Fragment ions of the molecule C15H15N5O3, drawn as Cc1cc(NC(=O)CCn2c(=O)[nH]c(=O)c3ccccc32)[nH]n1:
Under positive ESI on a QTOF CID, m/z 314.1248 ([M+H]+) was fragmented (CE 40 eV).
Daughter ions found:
| m/z | rel. int. |
|---|---|
| 98.072 | 100 |
| 132.043 | 83 |
| 200.023 | 5 |
Ion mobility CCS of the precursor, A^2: 200.3
